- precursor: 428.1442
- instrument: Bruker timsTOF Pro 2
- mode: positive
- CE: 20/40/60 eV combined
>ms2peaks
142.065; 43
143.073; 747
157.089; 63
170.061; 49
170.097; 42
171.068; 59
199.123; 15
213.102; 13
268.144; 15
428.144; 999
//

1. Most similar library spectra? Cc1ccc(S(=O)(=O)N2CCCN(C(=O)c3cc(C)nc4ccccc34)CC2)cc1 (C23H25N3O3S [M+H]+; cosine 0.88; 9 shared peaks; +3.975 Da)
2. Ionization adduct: [M+H]+
3. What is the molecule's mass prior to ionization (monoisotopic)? 427.1366
4. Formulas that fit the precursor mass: C22H22FN3O3S (+0.8 ppm), C20H24F3N3S2 (+1.3 ppm), C14H21N9O5S (-4.0 ppm), C14H18F5N7O3 (-5.2 ppm); 197 CHNOPSFCl formulas within 10 ppm
5. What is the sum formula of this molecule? C22H22FN3O3S
6. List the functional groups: amide, sulfonamide, benzene ring, pyridine, aryl fluoride
7. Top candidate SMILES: Cc1cc(C(=O)N2CCCN(S(=O)(=O)c3ccc(F)cc3)CC2)c2ccccc2n1
